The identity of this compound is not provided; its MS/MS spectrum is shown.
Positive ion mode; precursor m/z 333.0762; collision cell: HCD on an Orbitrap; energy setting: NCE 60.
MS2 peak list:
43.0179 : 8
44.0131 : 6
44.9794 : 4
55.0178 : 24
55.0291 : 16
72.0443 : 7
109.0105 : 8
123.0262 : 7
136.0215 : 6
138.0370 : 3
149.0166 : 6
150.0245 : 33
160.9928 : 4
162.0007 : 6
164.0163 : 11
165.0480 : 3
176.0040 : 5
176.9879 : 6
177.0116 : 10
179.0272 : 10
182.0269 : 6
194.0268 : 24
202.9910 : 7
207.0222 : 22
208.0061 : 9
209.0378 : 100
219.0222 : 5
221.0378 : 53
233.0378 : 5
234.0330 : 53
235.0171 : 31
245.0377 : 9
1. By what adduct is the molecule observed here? [M+H]+
2. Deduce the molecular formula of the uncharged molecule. C13H12N6O3S
3. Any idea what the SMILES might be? COC(=O)c1ccc2nc(NC(=O)CCn3cnnn3)sc2c1
